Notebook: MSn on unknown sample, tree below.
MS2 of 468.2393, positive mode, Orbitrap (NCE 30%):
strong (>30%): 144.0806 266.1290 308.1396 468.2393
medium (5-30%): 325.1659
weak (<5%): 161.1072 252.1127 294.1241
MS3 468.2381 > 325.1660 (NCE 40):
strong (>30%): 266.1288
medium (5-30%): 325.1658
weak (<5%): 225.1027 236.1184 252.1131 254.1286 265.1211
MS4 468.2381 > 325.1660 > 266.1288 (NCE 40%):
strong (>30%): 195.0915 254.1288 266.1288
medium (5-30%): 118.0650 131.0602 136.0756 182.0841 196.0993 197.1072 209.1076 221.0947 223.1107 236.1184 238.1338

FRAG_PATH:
C28H30N5O2+ -(C10H9N)-> C18H21N4O2+ -(C2H5NO)-> C16H16N3O+
- Ion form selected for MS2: [M+H]+
- Which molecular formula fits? C28H29N5O2
- Please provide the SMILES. COc1nc2c(c(C)nn2-c2ccccc2)c(C)c1CCC(=O)NCCc1c[nH]c2ccccc12
- Identify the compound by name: N-[2-(1H-INDOL-3-YL)ETHYL]-3-{6-METHOXY-3,4-DIMETHYL-1-PHENYL-1H-PYRAZOLO[3,4-B]PYRIDIN-5-YL}PROPANAMIDE
